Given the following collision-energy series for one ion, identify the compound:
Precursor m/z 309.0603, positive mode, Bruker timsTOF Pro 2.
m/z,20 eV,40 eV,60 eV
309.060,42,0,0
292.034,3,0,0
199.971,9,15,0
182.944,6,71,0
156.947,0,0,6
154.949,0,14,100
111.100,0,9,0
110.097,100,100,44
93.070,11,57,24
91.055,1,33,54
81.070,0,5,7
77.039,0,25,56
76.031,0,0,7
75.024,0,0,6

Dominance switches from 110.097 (C7H12N+) to 154.949 (C6H4Br+) across the collision energy range.
Q: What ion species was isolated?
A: [M+H]+
Q: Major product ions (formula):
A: 199.971 C7H7BrNO+, 182.944 C7H4BrO+, 154.949 C6H4Br+, 110.097 C7H12N+, 93.070 C7H9+, 91.055 C7H7+, 77.039 C6H5+
Q: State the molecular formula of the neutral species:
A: C14H17BrN2O
Q: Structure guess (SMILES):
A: O=C(NC1CC2CCC1NC2)c1ccccc1Br
Q: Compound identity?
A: N-{2-azabicyclo[2.2.2]octan-6-yl}-2-bromobenzamide
